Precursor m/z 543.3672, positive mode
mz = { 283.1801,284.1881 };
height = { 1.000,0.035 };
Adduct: [2M+Na]+
Formula: C16H24N2O
Precursor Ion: C32H48N4NaO2+
Instrument: Bruker timsTOF Pro 2
Collision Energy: stepped 20/40 eV
Ccs: 237.8
